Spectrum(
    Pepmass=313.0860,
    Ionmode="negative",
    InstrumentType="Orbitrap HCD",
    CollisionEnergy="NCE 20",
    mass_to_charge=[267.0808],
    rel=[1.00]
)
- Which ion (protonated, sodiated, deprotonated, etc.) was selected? [M+HCOO]-
- Possible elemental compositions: C12H16N2O3S (-1.4 ppm), C7H17ClN6OS (+1.8 ppm), C10H10F2N6O (-2.3 ppm), C12H14ClFN4 (-4.9 ppm); 13 CHNOPSFCl formulas within 5 ppm
- Provide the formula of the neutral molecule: C12H16N2O3S
- Annotate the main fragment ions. 267.0808 C12H15N2O3S-
- Which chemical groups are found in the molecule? amide; sulfonamide; benzene ring
- Structure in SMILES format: C1CC1CNC(=O)c1cc(C)ccc1S(N)(=O)=O
